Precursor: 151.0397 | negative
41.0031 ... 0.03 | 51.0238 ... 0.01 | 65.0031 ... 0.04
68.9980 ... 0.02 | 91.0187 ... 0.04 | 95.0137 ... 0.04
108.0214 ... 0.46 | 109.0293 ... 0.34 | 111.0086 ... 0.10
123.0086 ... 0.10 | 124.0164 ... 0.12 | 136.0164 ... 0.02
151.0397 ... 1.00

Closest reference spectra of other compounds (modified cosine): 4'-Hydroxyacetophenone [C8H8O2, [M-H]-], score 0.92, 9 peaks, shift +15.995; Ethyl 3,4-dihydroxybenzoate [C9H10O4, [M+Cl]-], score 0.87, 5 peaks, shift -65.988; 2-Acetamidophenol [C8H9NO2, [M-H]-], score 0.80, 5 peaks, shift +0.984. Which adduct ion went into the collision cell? [M-H]-. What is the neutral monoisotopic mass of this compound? 152.0473. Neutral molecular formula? C8H8O3. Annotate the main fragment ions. 109.0293 C6H5O2-, 108.0214 C6H4O2-, 91.0187 C6H3O-. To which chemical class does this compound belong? Organic oxygen compounds > Organooxygen compounds > Carbonyl compounds. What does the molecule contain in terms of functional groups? ketone; phenol; benzene ring. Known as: 3',4'-Dihydroxyacetophenone. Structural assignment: CC(=O)c1ccc(O)c(O)c1. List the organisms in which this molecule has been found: Picea obovata, Picea glauca. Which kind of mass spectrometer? Orbitrap ID-X, MSn scans merged into one pseudo-MS2. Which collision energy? merged NCE 20/40/45/60.
